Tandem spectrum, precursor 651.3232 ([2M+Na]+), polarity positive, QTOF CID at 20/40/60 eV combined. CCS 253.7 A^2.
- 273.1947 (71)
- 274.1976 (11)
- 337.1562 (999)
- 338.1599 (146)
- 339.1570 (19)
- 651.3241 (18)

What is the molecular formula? C15H26N2O3S
MS2 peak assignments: 273.1947 C15H26N2NaO+
Give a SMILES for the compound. CC1(C)C2CCC13CS(=O)(=O)N(CC(=O)NCCC)C3C2
